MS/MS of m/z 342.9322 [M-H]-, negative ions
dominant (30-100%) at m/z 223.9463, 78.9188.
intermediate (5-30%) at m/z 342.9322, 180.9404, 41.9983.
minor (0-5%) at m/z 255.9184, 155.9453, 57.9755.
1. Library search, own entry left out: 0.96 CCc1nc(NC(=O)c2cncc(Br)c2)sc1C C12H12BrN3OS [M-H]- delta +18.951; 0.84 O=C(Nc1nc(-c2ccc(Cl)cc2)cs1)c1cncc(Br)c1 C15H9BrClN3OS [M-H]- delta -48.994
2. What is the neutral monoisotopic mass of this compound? 343.9401
3. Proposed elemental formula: C10H9BrN4OS2
4. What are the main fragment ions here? 180.9404 C6H2BrN2-; 78.9188 Br-; 41.9983 CNO-
5. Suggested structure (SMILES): CCSc1nnc(NC(=O)c2cncc(Br)c2)s1
6. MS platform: Orbitrap ID-X, MSn scans merged into one pseudo-MS2
7. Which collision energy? NCE 20/30/40/60 merged
